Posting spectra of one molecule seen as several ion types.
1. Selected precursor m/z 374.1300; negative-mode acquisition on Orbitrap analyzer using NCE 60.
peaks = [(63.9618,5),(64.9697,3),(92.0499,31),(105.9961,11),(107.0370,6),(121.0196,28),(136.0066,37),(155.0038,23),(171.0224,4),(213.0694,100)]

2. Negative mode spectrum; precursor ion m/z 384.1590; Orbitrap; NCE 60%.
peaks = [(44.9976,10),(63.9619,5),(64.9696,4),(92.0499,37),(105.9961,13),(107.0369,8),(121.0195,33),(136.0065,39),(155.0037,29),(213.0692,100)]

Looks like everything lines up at 339.1606 from 374.1300 as [M+Cl]-, 339.1608 from 384.1590 as [M+HCOO]- neutral.
Molecular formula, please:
C16H25N3O3S
Annotate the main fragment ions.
from the [M+HCOO]- precursor, 213.0692 C9H13N2O2S-; 155.0037 C6H5NO2S-; 121.0195 C3H7NO2S-; 105.9961 C2H4NO2S-; 92.0499 C6H6N-
Identify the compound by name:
4-{[(cyclohexylamino)carbonyl]amino}-N-isopropylbenzenesulfonamide
Enter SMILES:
CC(C)NS(=O)(=O)c1ccc(NC(=O)NC2CCCCC2)cc1
